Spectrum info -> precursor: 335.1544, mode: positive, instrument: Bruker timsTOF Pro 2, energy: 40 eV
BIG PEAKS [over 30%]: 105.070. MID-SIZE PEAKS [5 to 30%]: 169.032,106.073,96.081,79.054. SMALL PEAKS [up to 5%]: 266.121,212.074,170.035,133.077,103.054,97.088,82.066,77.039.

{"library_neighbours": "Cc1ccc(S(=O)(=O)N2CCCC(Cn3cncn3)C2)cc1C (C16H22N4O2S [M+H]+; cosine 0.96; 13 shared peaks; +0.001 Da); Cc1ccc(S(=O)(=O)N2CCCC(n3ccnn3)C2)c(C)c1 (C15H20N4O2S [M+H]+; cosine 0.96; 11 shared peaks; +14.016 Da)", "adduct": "[M+H]+", "formula": "C16H22N4O2S", "precursor_ion": "C16H23N4O2S+", "smiles": "C1CC(Cn2cncn2)CN(S(=O)(=O)c2ccc(C)cc2C)C1"}
